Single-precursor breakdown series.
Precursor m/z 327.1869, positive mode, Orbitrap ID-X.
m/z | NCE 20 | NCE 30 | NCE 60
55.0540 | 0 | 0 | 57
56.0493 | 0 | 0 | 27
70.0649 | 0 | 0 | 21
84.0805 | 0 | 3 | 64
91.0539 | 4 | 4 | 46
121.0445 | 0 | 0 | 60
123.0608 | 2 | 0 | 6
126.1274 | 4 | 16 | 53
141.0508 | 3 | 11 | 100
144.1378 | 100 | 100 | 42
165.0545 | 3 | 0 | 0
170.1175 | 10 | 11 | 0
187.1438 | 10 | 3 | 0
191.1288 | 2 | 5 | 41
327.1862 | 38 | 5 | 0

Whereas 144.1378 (C8H18NO+) is the most intense fragment under gentle conditions, 141.0508 (C8H7F2+) prevails under harsh ones.
ADDUCT: [M+H]+
FRAGMENTS: 187.1438 C9H19N2O2+; 170.1175 C9H16NO2+; 144.1378 C8H18NO+; 141.0508 C8H7F2+; 126.1274 C8H16N+; 121.0445 C8H6F+; 91.0539 C7H7+; 84.0805 C5H10N+
FORMULA: C17H24F2N2O2
SMILES: CCC1(CO)CCN(C(=O)NC(C)c2ccc(F)cc2F)CC1
NAME: N-[(1R)-1-(2,4-difluorophenyl)ethyl]-4-ethyl-4-(hydroxymethyl)piperidine-1-carboxamide
